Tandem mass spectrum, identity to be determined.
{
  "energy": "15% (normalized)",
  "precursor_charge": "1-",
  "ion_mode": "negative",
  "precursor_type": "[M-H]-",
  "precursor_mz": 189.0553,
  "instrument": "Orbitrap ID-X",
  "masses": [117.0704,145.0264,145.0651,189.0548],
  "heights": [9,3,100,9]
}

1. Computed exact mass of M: 190.0630
2. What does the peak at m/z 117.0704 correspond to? C9H9-
3. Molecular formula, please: C11H10O3
4. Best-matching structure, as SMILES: CCc1c(C(=O)O)oc2ccccc12
